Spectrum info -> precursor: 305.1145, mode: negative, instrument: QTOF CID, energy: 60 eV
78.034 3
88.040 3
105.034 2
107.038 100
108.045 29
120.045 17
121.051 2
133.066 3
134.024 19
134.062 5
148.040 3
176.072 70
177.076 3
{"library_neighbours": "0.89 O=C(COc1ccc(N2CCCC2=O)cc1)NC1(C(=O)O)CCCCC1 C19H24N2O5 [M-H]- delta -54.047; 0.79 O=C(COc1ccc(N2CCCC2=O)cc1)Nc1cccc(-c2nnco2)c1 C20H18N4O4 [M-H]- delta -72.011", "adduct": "[M-H]-", "candidate_formulas": "C15H18N2O5 (+0.7 ppm), C18H23ClS (+2.9 ppm), C13H15FN6O2 (-7.4 ppm); 39 CHNOPSFCl formulas within 10 ppm", "formula": "C15H18N2O5", "smiles": "CN(CC(=O)O)C(=O)COc1ccc(N2CCCC2=O)cc1"}
